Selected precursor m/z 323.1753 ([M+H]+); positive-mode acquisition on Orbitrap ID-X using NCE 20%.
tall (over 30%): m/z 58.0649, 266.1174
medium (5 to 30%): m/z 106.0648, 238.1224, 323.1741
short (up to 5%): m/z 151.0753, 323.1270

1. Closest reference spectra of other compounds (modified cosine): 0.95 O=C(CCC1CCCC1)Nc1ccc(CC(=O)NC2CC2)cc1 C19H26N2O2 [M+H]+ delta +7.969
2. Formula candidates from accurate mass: C20H22N2O2 (-0.3 ppm), C11H24FN6O2P (-0.7 ppm), C15H22F4N2O (+3.7 ppm); 14 CHNOPSFCl formulas within 5 ppm
3. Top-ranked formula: C20H22N2O2
4. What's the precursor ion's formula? C20H23N2O2+
5. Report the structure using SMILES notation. O=C(CCc1ccccc1)Nc1ccc(CC(=O)NC2CC2)cc1
